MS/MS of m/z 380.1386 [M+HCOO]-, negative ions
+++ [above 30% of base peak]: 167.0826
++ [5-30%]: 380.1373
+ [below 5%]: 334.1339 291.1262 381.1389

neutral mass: 335.1401
formula: C17H22ClN3O2
fragments: 334.1339 C17H21ClN3O2-; 167.0826 C8H11N2O2-
rdbe: 8
smiles: NC(=O)NC1(C(=O)N2CCc3c(Cl)cccc3C2)CCCCC1
instrument: Bruker timsTOF Pro 2
collision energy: 20/40/60 eV combined
ccs: 185.8
